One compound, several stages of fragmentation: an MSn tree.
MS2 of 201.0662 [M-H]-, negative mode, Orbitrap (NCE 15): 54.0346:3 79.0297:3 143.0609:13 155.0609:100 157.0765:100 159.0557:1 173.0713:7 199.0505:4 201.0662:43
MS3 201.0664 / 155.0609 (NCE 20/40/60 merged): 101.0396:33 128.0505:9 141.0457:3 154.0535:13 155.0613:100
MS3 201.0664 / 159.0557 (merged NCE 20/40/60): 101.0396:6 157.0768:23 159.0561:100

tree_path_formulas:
C11H9N2O2-, minus CH2O2 gives C10H7N2-
C11H9N2O2-, minus C2H2O gives C9H7N2O-
Formula: C11H10N2O2
Smiles: O=C(O)Cn1ccc(-c2ccccc2)n1
